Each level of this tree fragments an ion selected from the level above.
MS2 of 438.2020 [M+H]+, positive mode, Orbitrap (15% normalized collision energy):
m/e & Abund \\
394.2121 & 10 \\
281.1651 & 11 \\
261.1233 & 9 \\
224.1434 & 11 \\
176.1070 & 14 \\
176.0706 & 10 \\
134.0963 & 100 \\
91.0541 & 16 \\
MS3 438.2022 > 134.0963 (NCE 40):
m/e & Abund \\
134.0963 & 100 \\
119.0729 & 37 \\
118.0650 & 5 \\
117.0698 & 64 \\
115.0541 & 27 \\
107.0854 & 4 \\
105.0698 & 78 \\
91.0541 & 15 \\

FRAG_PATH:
C24H28N3O5+ -(C15H16N2O5)-> C9H12N+
{"formula": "C24H27N3O5", "smiles": "O=C(NCC(=O)N1CCc2ccccc2C1)C1CC(O)CN1C(=O)OCc1ccccc1"}
